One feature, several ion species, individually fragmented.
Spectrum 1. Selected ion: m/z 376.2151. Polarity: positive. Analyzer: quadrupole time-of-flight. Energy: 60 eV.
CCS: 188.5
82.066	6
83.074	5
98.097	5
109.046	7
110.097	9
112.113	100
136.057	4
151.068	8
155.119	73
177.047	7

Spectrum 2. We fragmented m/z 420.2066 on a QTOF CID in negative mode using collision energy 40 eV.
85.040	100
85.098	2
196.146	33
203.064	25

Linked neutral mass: 375.2078 from 376.2151 as [M+H]+; 375.2084 from 420.2066 as [M+HCOO]-
Formula: C19H26FN5O2
Fragments: from the [M+H]+ precursor, 177.047 C9H6FN2O+, 155.119 C8H15N2O+, 151.068 C8H8FN2+, 112.113 C7H14N+, 110.097 C7H12N+
Smiles: C1CC(CNC(=O)NC(C)c2nc(-c3ccc(F)c(C)c3)no2)CCN1C
Name: 3-{1-[3-(4-fluoro-3-methylphenyl)-1,2,4-oxadiazol-5-yl]ethyl}-1-[(1-methylpiperidin-4-yl)methyl]urea
